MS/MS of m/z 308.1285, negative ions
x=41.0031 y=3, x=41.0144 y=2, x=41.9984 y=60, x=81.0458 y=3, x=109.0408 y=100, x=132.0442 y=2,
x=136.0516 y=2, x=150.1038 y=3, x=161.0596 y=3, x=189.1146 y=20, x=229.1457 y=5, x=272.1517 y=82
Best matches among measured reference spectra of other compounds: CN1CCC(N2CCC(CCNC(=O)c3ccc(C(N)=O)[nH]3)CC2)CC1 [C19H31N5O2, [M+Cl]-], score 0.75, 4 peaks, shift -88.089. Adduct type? [M+Cl]-. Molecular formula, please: C14H19N5O. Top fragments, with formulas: 272.1517 C14H18N5O-; 109.0408 C5H5N2O-; 81.0458 C4H5N2-; 41.9984 CNO-. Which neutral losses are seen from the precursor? ClH (hydrogen chloride) to 272.1517. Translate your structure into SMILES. Cc1cc(=O)[nH]c(CNc2cc(CC(C)C)ncn2)n1. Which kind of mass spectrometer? Orbitrap ID-X, MSn scans merged into one pseudo-MS2. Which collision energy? NCE 15/20/40/60 merged.
